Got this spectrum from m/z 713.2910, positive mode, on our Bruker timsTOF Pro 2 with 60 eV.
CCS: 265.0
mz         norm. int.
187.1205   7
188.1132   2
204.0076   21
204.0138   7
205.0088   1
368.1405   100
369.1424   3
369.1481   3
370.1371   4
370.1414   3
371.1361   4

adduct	[2M+Na]+
precursor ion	C36H46N6NaO4S2+
formula	C18H23N3O2S
smiles	CN(C)CC(NC(=O)CCNC(=O)c1ccsc1)c1ccccc1
name	N-[2-(dimethylamino)-1-phenylethyl]-3-[(thiophen-3-yl)formamido]propanamide
